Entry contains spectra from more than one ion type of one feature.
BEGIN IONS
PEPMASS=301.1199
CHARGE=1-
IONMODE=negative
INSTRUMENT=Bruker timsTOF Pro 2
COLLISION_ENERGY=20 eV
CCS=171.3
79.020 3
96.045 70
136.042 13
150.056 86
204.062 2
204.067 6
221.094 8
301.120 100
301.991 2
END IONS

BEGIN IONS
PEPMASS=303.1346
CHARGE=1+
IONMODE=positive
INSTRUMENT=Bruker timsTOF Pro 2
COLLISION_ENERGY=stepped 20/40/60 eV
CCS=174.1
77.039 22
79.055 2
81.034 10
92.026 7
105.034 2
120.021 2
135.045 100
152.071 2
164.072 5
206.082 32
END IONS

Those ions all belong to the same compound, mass 302.1272 from 301.1199 as [M-H]-, 302.1273 from 303.1346 as [M+H]+.
Formula	C16H18N2O4
Fragments	from the [M+H]+ precursor, 206.082 C11H12NO3+, 135.045 C8H7O2+, 92.026 C6H4O+, 81.034 C5H5O+, 77.039 C6H5+
Smiles	COc1ccccc1C(=O)NCCC(=O)NCc1ccco1
